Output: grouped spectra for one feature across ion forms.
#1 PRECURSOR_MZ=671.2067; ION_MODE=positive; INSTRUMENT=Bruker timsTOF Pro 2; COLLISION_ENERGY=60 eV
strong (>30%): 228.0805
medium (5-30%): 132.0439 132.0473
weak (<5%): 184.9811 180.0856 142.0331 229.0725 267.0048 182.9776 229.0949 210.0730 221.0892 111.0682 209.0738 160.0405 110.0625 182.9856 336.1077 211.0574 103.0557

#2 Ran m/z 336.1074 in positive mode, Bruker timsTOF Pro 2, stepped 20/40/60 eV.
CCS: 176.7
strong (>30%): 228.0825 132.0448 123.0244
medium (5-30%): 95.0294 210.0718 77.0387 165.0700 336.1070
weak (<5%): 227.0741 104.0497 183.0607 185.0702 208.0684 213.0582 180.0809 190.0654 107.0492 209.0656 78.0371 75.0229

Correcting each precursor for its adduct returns 335.0997 from 671.2067 as [2M+H]+, 335.1001 from 336.1074 as [M+H]+.
Question: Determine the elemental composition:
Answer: C17H18FNO3S
Question: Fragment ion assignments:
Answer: from the [2M+H]+ precursor, 132.0439 C8H6NO+
Question: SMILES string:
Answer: CC(C)S(=O)(=O)Cc1cccc(NC(=O)c2cccc(F)c2)c1
Question: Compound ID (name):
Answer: 3-fluoro-N-{3-[(propane-2-sulfonyl)methyl]phenyl}benzamide
